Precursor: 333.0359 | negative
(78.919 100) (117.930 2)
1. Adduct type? [M-H]-
2. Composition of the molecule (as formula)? C14H15BrN4O
3. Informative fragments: 78.919 = bromide
4. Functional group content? amide, primary amine, benzene ring, pyrrolidine, pyrazole, aryl bromide
5. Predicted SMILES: NC1CCN(C(=O)c2[nH]nc(-c3ccccc3)c2Br)C1
6. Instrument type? Bruker timsTOF Pro 2
7. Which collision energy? 60 eV
8. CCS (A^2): 172.0
